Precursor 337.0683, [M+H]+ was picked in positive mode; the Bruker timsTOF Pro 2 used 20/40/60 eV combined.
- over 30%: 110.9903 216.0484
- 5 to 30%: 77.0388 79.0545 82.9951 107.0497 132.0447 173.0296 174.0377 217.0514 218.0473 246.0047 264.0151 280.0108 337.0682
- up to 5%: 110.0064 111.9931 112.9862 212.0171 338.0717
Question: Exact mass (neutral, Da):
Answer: 336.0602
Question: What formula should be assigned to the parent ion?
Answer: C15H17N2O3S2+
Question: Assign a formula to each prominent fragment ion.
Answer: 264.0151 C12H10NO2S2+; 216.0484 C12H10NOS+; 132.0447 C8H6NO+; 110.9903 C5H3OS+; 77.0388 C6H5+
Question: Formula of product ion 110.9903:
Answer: C5H3OS+
Question: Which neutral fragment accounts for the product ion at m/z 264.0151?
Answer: C3H7NO
Question: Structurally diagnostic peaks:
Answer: 77.0388 = phenyl
Question: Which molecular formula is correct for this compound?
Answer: C15H16N2O3S2
Question: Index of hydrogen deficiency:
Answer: 9
Question: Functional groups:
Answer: amide; sulfonamide; benzene ring; thiophene
Question: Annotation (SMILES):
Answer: Cc1c(NC(=O)c2ccsc2)cccc1S(=O)(=O)NC1CC1
